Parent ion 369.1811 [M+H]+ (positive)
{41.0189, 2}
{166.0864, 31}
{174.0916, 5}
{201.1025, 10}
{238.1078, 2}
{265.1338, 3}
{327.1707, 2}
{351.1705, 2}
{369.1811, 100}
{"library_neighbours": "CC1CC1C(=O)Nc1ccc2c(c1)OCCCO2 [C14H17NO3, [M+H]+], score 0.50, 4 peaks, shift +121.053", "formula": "C21H24N2O4", "fragments": "265.1338 C17H17N2O+; 201.1025 C12H13N2O+; 174.0916 C11H12NO+; 166.0864 C9H12NO2+", "np_class": "Alkaloids; Tryptophan alkaloids; Corynanthe type", "smiles": "CC=C1CN2C3Cc4c([nH]c5ccccc45)C2(O)CC1C3(CO)C(=O)OC", "name": "19Z-16-epi-Voacarpine", "instrument": "Orbitrap ID-X", "collision_energy": "NCE 20"}
